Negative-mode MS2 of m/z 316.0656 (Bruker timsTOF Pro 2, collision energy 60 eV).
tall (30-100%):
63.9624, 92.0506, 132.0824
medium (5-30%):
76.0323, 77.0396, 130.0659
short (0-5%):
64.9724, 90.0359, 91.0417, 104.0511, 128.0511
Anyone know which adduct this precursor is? [M-H]-
Possible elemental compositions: C9H15N7O2S2 (0.0 ppm), C8H17ClFN5O3S (+1.3 ppm), C16H15NO4S (+2.2 ppm); 58 CHNOPSFCl formulas within 10 ppm
Molecular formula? C16H15NO4S
Give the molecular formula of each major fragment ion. 132.0824 C9H10N-; 92.0506 C6H6N-; 63.9624 O2S-
Elucidated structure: O=S(=O)(c1cccc(C(=O)O)c1)N(CC=C)c1ccccc1
Compound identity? 3-[phenyl(prop-2-en-1-yl)sulfamoyl]benzoic acid
